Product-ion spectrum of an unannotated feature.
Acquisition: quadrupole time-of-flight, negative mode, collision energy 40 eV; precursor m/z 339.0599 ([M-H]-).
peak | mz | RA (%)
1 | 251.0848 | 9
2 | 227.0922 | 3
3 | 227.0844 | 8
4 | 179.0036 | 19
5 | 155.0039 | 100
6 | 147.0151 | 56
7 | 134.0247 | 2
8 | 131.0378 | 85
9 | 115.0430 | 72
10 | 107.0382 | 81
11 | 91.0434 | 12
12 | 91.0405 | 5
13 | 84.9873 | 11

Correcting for [M-H]-, the parent compound comes out at 339.0599 + 1.0073 = 340.0672 Da.
At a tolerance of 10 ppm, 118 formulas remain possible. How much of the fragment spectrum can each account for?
C8H11F3N8O2S -1.8 ppm, 100%
C13H16N4O3S2 +2.3 ppm, 100%
C11H21N2O4PS2 -2.5 ppm, 100%
C9H15F2N6O2PS -3.3 ppm, 100%
C9H12F3N6O3P +3.3 ppm, 100%
Rather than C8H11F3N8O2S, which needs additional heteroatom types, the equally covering C13H16N4O3S2 is selected (+2.3 ppm, RDBE 8).
Reading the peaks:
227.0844 C10H15N2O2S-, loss of C3N2OS
147.0151 C8H5NS-, loss of C5H10N3O3S
91.0434 C6H5N-, loss of C7H10N3O3S2
84.9873 C2HN2S-, loss of C11H14N2O3S
Taken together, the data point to CCN(CC)S(=O)(=O)c1ccc(NC(=O)c2cnns2)cc1 (C13H16N4O3S2).
